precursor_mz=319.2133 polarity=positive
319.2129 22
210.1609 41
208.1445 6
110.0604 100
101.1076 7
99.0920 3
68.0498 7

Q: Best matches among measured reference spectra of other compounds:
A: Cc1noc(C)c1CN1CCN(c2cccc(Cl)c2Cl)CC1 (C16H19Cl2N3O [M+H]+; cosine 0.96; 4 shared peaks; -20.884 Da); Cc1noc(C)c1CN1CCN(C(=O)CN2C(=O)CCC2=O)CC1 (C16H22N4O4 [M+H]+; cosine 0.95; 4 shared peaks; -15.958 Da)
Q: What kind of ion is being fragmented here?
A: [M+H]+
Q: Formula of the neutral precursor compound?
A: C17H26N4O2
Q: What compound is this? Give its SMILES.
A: Cc1noc(C)c1CN1CCN(Cc2c(C)noc2C)C(C)C1
Q: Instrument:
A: Bruker timsTOF Pro 2
Q: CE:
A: 20 eV
Q: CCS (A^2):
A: 182.7
